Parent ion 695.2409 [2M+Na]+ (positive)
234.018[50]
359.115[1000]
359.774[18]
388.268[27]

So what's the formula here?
C15H20N4O3S
Hydrogen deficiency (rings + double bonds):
8
MS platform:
Bruker timsTOF Pro 2
CE:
60 eV
Collision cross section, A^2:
241.9
